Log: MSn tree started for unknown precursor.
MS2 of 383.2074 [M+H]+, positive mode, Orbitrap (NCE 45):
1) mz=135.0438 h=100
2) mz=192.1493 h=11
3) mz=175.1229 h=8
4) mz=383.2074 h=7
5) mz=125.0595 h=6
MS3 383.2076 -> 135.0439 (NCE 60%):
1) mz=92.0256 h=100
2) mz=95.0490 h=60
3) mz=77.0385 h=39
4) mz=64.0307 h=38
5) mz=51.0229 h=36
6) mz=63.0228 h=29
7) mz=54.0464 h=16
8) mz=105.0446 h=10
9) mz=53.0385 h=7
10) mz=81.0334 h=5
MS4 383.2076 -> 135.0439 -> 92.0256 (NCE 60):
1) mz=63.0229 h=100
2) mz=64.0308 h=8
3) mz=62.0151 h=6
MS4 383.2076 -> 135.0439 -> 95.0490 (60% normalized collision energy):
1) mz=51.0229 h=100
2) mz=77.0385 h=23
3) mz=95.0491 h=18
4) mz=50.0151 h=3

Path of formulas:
C21H27N4O3+ -(C13H20N4O)-> C8H7O2+ -(C2H3O)-> C6H4O+
C21H27N4O3+ -(C13H20N4O)-> C8H7O2+ -(C2O)-> C6H7O+
1. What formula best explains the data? C21H26N4O3
2. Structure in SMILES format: COc1cccc(C(=O)NCC(=O)NCC2CCN(c3ccncc3)CC2)c1
